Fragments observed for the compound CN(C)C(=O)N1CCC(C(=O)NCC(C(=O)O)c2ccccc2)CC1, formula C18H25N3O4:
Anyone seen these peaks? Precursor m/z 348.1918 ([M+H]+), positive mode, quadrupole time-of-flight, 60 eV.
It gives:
big peaks (above 30% of base peak)	79.0548; 84.0815; 103.0546
mid-size peaks (5-30%)	72.0451; 77.0393; 94.0659; 107.0497; 112.0763; 120.0812; 128.0504
small peaks (below 5%)	67.0553; 91.0546; 118.0651; 128.0698; 131.0498
CCS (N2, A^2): 180.2
